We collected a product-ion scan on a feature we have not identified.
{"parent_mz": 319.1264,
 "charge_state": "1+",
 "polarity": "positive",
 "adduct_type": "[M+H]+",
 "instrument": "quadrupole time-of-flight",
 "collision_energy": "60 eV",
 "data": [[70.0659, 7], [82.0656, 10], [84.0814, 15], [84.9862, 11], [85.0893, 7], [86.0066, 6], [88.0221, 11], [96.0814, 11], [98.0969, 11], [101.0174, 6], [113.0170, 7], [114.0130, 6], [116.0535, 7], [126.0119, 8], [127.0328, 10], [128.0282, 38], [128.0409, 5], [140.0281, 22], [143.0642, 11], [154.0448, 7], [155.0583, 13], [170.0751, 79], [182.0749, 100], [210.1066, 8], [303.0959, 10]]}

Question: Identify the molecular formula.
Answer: C12H22N4O2S2
Question: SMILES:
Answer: CC(C)(C)c1nsc(N2CCC(CS(N)(=O)=O)CC2)n1
